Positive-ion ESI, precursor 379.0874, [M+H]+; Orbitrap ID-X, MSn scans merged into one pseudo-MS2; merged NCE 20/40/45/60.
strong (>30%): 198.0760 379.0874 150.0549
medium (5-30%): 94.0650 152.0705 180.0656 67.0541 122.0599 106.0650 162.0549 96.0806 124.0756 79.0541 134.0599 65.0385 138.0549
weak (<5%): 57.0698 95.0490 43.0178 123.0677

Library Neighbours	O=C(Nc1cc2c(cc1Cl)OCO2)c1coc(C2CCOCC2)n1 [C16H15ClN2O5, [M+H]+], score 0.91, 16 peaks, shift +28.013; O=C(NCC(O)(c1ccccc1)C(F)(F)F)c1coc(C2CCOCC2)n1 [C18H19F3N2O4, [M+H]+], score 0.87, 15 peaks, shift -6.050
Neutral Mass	378.0805
Candidate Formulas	C10H23ClN4O5S2 (+0.8 ppm), C24H11FN2O2 (-0.9 ppm), C18H19ClN2O3S (-1.0 ppm), C17H16F5O2P (-1.8 ppm), C13H22ClF3N2OS2 (-3.4 ppm); 81 CHNOPSFCl formulas within 5 ppm
Formula	C18H19ClN2O3S
Fragments	180.0656 C9H10NO3+; 162.0549 C9H8NO2+; 152.0705 C8H10NO2+; 150.0549 C8H8NO2+; 122.0599 C7H8NO+; 106.0650 C7H8N+; 94.0650 C6H8N+; 67.0541 C5H7+
Rdbe	10
Smiles	O=C(c1coc(C2CCOCC2)n1)N1CCCSc2ccc(Cl)cc21
